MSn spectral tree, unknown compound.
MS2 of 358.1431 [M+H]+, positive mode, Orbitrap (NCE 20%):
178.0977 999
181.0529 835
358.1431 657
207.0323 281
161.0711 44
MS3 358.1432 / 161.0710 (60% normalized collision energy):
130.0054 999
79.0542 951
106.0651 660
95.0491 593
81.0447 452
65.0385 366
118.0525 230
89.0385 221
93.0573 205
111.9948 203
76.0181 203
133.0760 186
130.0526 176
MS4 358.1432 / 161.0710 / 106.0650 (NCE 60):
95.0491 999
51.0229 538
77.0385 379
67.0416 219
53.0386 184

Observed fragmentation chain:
C18H21ClN5O+, minus C9H12ClN3 gives C9H9N2O+, minus C2HNO gives C7H8N+
1. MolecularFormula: C18H20ClN5O
2. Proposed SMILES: CCc1nc2ccc(Cl)cn2c1C(=O)N1CCCC(c2ccn[nH]2)C1
